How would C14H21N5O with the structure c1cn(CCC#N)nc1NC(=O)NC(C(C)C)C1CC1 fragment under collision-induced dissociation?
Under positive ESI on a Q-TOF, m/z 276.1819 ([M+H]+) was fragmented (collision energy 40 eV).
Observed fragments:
70.067  4 / 72.080  10 C4H10N+ / 79.054  5 C6H7+ / 82.040  12 C3H4N3+ / 84.055  11 C3H6N3+ / 96.057  4 C4H6N3+ / 97.100  9 C7H13+ / 110.035  100 C4H4N3O+ / 114.128  32 C7H16N+ / 122.048  3 / 153.137  4 / 163.061  24 C7H7N4O+ / 175.062  3 C8H7N4O+ / 180.085  3 / 180.098  4
